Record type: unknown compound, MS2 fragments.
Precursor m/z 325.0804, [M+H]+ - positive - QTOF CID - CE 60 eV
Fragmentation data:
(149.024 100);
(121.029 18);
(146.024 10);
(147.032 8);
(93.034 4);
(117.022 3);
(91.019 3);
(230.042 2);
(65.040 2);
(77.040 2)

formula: C15H11F3N2O3
smiles: O=C(c1cccc2c1OCO2)N(CC(F)(F)F)c1ccccn1
name: N-(pyridin-2-yl)-N-(2,2,2-trifluoroethyl)-1,3-dioxaindane-4-carboxamide
